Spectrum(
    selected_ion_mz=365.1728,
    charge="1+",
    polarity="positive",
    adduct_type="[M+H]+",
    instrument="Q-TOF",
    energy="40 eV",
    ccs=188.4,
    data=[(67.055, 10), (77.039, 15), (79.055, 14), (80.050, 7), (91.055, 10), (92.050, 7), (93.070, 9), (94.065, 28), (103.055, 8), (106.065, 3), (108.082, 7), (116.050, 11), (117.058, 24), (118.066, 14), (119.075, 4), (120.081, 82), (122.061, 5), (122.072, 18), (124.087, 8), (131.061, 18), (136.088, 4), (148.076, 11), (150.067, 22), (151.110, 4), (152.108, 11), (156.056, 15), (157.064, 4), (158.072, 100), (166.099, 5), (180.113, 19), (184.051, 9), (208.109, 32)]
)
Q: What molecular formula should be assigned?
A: C19H20N6O2
Q: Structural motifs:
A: methoxy, benzene ring, indole
Q: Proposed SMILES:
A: COCCn1nnc2c1CC(c1nc(-c3cccc4[nH]ccc34)no1)CC2
